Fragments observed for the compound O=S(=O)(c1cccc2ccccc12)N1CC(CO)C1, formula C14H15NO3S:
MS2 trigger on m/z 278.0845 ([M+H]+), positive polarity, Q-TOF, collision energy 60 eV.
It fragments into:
	m=127.0549 h=100
	m=77.0395 h=14
	m=126.0471 h=12
	m=101.0394 h=6
	m=115.0549 h=4
	m=155.0606 h=2
Collision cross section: 156.9
